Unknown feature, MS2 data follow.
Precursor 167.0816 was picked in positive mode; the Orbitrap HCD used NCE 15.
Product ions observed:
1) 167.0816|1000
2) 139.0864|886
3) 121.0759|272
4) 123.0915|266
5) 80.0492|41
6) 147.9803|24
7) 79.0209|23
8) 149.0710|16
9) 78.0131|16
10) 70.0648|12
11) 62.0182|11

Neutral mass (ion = [M+H]+): 167.0816 - 1.0073 = 166.0743 Da.
No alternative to C8H10N2O2 lies within 5 ppm; its error is +0.6 ppm and RDBE is 5.
Formulas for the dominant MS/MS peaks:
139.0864 C7H11N2O+, loss of carbon monoxide (CO)
123.0915 C7H11N2+, loss of carbon dioxide (CO2)
121.0759 C7H9N2+, loss of formic acid (or H2O + CO) (CH2O2)
Fragments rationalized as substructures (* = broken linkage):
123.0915 *c1nc(C)c(C)nc1C
121.0759 *c1nc(C)c(C)nc1C
To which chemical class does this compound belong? Organoheterocyclic compounds > Diazines
Pretty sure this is c1(C)nc(C)c(C(=O)O)nc1C - formula checks out as C8H10N2O2.
